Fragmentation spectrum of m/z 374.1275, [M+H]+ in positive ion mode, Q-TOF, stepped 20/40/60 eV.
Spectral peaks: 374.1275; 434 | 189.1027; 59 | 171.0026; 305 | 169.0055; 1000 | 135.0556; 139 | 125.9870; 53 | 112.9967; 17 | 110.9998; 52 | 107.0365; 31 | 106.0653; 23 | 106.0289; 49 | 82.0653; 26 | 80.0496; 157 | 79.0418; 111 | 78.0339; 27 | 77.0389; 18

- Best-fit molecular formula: C19H20ClN3O3
- What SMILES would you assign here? COc1cc(Cl)ccc1C(=O)NC1CCN(C(=O)c2ccncc2)CC1
